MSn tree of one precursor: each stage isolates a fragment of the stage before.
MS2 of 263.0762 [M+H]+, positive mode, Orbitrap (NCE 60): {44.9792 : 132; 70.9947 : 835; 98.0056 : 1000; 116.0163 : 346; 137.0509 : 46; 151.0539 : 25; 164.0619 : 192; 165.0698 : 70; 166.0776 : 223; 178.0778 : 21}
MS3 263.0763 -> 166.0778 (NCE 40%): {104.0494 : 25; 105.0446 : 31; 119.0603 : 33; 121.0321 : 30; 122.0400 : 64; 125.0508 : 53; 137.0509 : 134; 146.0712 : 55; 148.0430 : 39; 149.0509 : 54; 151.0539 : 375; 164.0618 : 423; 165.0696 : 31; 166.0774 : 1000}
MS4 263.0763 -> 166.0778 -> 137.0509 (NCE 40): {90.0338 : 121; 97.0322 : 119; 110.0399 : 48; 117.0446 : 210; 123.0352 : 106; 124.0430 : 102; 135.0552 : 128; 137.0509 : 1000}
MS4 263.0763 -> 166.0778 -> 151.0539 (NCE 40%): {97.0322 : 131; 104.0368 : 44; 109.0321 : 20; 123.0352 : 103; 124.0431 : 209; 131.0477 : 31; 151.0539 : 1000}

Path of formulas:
C12H12FN4S+ -(C4H3NS)-> C8H9FN3+ -(CH3N)-> C7H6FN2+
C12H12FN4S+ -(C4H3NS)-> C8H9FN3+ -(CH3)-> C7H6FN3+
formula	C12H11FN4S
smiles	Cn1c(NCc2cscn2)nc2c(F)cccc21
